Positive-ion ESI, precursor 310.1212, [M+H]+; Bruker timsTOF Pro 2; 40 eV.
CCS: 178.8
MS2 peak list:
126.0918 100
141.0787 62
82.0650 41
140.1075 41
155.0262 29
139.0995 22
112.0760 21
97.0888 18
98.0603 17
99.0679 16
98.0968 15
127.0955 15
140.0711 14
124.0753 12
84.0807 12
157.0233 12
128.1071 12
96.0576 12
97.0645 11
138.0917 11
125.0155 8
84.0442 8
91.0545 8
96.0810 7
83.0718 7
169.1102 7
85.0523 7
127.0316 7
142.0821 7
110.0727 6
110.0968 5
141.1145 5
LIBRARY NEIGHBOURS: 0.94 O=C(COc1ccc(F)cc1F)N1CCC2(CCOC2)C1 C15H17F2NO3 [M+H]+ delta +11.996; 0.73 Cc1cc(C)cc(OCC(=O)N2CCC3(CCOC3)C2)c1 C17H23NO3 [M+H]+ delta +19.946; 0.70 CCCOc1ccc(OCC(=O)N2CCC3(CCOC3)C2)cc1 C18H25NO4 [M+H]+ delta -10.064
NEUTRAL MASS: 309.1132
CANDIDATE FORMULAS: C12H21F2N3S2 (-1.9 ppm), C16H20ClNO3 (+2.4 ppm), C15H20NO4P (+3.0 ppm), C14H16FN3O4 (+4.7 ppm); 38 CHNOPSFCl formulas within 10 ppm
FORMULA: C16H20ClNO3
PRECURSOR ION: C16H21ClNO3+
FRAGMENTS: 155.0262 C8H8ClO+, 141.0787 C7H11NO2+, 140.1075 C8H14NO+, 126.0918 C7H12NO+, 82.0650 C5H8N+
GROUPS: amide, benzene ring, pyrrolidine, aryl chloride
SMILES: Cc1cc(Cl)ccc1OCC(=O)N1CCC2(CCOC2)C1
